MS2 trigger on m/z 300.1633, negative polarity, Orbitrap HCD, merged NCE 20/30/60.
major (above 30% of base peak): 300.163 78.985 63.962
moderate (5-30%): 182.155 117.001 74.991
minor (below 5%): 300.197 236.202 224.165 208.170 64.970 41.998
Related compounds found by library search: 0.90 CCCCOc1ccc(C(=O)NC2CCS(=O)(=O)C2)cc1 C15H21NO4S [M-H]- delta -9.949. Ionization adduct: [M-H]-. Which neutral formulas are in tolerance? C16H20FN5 (+1.0 ppm), C12H25F2NO5 (+1.7 ppm), C15H27NO3S (-2.0 ppm), C13H21F2N5O (-2.8 ppm); 5 CHNOPSFCl formulas within 5 ppm. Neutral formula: C15H27NO3S. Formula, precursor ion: C15H26NO3S-. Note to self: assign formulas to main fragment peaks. 182.155 C11H20NO-; 117.001 C4H5O2S-; 78.985 CH3O2S-; 74.991 C2H3OS-; 63.962 O2S-. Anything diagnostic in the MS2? 41.998 = cyanate. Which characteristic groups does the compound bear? amide; sulfone. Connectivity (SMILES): CCCCC1CCC(C(=O)NC2CCS(=O)(=O)C2)CC1.
